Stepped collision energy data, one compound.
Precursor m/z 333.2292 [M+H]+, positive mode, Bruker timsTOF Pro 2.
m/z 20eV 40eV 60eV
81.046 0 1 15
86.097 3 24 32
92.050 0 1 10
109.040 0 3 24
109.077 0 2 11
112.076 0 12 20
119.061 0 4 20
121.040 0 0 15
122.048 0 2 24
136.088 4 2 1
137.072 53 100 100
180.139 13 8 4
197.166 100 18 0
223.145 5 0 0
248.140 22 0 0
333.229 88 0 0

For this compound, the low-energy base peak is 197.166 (C11H21N2O+) and the high-energy base peak is 137.072 (C7H9N2O+).
- Fragment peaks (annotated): 248.140 C13H18N3O2+, 197.166 C11H21N2O+, 180.139 C11H18NO+, 137.072 C7H9N2O+, 122.048 C6H6N2O+, 121.040 C6H5N2O+, 119.061 C7H7N2+, 112.076 C6H10NO+
- Which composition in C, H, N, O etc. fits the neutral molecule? C18H28N4O2
- Elucidated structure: CC(C)c1[nH]ncc1C(=O)NC1CCC(C(=O)N2CCCCC2)C1
- Give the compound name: N-[(1S,3R)-3-(piperidine-1-carbonyl)cyclopentyl]-5-(propan-2-yl)-1H-pyrazole-4-carboxamide
